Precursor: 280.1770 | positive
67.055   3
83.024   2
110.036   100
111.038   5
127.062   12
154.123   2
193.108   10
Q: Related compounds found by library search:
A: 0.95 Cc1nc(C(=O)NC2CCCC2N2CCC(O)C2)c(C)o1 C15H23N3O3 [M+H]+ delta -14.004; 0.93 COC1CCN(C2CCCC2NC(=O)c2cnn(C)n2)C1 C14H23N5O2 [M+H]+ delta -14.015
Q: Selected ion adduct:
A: [M+H]+
Q: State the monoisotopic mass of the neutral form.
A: 279.1695
Q: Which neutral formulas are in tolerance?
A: C13H21N5O2 (+0.7 ppm), C8H22ClN9 (+3.8 ppm), C12H26ClN3O2 (-5.8 ppm), C11H20F3N5 (+9.5 ppm); 8 CHNOPSFCl formulas within 10 ppm
Q: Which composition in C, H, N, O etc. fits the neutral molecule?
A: C13H21N5O2
Q: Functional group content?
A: amide, alcohol, tertiary amine, pyrrolidine
Q: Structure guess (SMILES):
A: Cn1ncc(C(=O)NC2CCCC2N2CCC(O)C2)n1
Q: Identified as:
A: N-[(1R,2S)-2-(3-hydroxypyrrolidin-1-yl)cyclopentyl]-2-methyl-2H-1,2,3-triazole-4-carboxamide
Q: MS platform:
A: Bruker timsTOF Pro 2
Q: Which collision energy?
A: 40 eV
Q: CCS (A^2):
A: 166.1
